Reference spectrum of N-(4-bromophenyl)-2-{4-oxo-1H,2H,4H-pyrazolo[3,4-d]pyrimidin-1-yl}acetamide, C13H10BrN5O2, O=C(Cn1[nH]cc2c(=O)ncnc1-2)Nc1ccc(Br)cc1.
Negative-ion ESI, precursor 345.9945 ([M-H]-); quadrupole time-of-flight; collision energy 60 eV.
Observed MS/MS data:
<mz>78.9194 119.0129 120.0208 134.0238 147.0313 149.0482 174.0182 175.0241</mz>
<RelativeIntensity>780 260 469 246 999 84 101 140</RelativeIntensity>
<label>"Br-" "" "C5H2N3O-" "" "C6H3N4O-" "C6H5N4O-" "C7H2N4O2-" "C7H3N4O2-"</label>
